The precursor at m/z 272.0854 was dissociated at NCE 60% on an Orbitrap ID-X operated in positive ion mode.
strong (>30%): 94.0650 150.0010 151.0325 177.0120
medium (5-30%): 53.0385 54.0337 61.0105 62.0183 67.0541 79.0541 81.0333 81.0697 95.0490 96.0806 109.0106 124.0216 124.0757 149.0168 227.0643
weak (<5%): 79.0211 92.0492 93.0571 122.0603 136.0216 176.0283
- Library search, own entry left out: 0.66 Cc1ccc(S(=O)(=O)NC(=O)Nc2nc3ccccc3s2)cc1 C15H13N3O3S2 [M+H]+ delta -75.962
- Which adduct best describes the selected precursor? [M+H]+
- Candidate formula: C14H13N3OS
- What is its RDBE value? 10
- Any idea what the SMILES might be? O=c1c2c([nH]n1-c1nc3ccccc3s1)CCCC2
